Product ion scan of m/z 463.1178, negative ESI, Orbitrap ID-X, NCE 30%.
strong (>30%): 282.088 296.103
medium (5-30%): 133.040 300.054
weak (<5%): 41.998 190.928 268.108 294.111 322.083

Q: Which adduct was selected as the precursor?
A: [M-H]-
Q: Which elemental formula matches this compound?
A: C24H21ClN4O4
Q: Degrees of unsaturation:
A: 16
Q: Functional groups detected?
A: amide, methoxy, benzene ring, pyridine, pyrimidine, aryl chloride
Q: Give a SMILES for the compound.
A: COc1ccc(Cn2c(=O)c3ncccc3n(CC(=O)NCc3ccccc3Cl)c2=O)cc1
